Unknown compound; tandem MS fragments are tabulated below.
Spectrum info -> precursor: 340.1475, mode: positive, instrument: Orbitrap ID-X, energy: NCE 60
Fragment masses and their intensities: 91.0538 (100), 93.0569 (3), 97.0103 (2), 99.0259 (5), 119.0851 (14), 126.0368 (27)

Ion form [M+H]+; neutral M computed as 340.1475 - 1.0073 = 339.1402.
24 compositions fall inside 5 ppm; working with C19H21N3OS (-0.9 ppm; RDBE 11).
Main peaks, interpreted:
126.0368 C6H8NS+, loss of C13H14N2O
119.0851 C9H11+, loss of C10H11N3OS
99.0259 C5H7S+, loss of C14H15N3O
91.0538 C7H7+, loss of C12H15N3OS; benzyl/tropylium
Fragment-to-structure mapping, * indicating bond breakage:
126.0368 *NCC(*)c1ccsc1
119.0851 *C(CC)c1ccccc1
99.0259 *C(*)c1ccsc1
91.0538 *C(*)c1ccccc1
Our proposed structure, CCC(C(=O)NCC(c1ccsc1)n1cccn1)c1ccccc1, matches the formula C19H21N3OS.
